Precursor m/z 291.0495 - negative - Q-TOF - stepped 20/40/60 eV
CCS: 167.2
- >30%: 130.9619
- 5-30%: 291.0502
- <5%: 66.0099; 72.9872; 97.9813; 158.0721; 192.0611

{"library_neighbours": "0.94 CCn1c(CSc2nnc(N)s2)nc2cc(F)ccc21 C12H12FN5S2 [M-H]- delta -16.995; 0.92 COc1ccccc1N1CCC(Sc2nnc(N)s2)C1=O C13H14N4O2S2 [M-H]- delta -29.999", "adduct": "[M-H]-", "formula": "C11H12N6S2", "fragments": "192.0611 C9H10N3S-; 130.9619 C2HN3S2-", "rdbe": "9", "smiles": "Cc1cc(C)n2cc(CSc3nnc(N)s3)nc2n1"}
